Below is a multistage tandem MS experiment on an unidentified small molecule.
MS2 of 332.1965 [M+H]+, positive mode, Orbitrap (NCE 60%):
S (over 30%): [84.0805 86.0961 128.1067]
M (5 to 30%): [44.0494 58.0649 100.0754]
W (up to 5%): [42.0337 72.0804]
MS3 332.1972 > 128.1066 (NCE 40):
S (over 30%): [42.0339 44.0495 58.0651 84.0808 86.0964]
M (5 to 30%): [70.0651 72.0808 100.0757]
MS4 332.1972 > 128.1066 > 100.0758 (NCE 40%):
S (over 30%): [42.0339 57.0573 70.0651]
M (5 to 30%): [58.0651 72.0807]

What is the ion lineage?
C18H26N3O3+ -(C11H12N2O2)-> C7H14NO+ -(C2H4)-> C5H10NO+
formula: C18H25N3O3
smiles: CC1CN(CC(=O)Nc2ccccc2N2CCCC2=O)CCCO1
